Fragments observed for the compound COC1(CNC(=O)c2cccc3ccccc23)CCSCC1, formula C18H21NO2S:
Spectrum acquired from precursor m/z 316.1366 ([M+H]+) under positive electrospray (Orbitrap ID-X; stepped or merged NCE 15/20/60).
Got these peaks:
intense [above 30% of base peak]: m/z 284.1108 155.0493
moderate [5-30%]: m/z 145.0654 113.0421 79.0544 316.1368
faint [below 5%]: m/z 85.0108
